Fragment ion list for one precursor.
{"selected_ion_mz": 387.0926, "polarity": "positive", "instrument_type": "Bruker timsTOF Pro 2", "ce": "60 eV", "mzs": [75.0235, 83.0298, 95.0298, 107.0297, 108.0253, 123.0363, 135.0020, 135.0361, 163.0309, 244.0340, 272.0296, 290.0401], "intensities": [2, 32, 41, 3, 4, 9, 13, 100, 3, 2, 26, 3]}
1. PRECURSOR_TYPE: [M+H]+
2. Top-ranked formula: C18H15FN4O3S
3. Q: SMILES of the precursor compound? O=C(O)C1CCCN1C(=O)c1nc(-c2cccs2)n(-c2ccc(F)cc2)n1
